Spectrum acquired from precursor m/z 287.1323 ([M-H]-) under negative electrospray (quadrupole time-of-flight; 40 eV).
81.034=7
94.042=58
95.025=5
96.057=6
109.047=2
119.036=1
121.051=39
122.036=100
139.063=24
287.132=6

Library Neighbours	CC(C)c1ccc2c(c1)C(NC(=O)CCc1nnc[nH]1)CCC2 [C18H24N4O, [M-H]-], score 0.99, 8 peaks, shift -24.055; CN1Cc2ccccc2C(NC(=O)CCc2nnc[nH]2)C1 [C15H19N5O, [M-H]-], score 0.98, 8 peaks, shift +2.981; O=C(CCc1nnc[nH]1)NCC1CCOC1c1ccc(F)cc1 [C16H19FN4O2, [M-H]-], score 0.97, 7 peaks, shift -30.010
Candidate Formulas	C15H17FN4O (+3.3 ppm), C11H22F2O6 (+3.9 ppm), C11H23ClF2N2O2 (-7.1 ppm), C8H14F2N10 (+8.6 ppm), C10H20N6O2S (+9.5 ppm); 22 CHNOPSFCl formulas within 10 ppm
Formula	C15H17FN4O
Smiles	O=C(CCc1nnc[nH]1)NC1CCCc2ccc(F)cc21
